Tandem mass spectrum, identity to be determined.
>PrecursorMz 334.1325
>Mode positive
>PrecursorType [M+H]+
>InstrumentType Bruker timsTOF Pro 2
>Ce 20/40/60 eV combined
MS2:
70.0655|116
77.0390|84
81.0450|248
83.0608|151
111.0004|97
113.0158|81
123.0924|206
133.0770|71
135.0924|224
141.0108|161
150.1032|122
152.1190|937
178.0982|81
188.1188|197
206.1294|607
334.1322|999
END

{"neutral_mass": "333.1244", "precursor_ion": "C17H21ClN3O2+", "fragments": "206.1294 C11H16N3O+; 152.1190 C8H14N3+; 81.0450 C4H5N2+", "diagnostic_ions": "77.0390 = phenyl", "formula": "C17H20ClN3O2", "rdbe": "9", "groups": "amide; benzene ring; piperidine; pyrazole; aryl chloride", "smiles": "O=C(CCOc1ccccc1Cl)N1CCCC(c2ccn[nH]2)C1"}
